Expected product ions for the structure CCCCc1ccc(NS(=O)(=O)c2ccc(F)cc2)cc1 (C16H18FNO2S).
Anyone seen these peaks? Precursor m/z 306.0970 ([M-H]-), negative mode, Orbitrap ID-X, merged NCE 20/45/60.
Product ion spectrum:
    [95.0299 0.10] "C6H4F-"
    [147.1053 0.03] "C10H13N-"
    [148.1131 0.12] "C10H14N-"
    [158.9920 0.31] "C6H4FO2S-"
    [199.0801 0.03]
    [242.1346 0.04]
    [263.0414 0.06]
    [306.0956 1.00] "C16H17FNO2S-"
